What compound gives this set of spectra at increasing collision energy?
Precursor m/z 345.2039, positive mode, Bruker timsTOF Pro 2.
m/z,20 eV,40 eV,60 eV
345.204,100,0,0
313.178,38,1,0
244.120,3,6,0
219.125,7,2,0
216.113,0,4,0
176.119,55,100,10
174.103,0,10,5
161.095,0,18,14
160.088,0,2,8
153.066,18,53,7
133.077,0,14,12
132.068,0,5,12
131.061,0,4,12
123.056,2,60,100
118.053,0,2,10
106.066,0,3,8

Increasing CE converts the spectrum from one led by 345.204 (C17H25N6O2+) to one led by 123.056 (C6H7N2O+).
adduct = [M+H]+
fragments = 313.178 C16H21N6O+; 176.119 C10H14N3+; 174.103 C10H12N3+; 153.066 C7H9N2O2+; 133.077 C8H9N2+; 132.068 C8H8N2+; 131.061 C8H7N2+; 123.056 C6H7N2O+
formula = C17H24N6O2
smiles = COCc1nn(C)cc1C(=O)N1CCCC1c1ccc(N(C)C)nn1
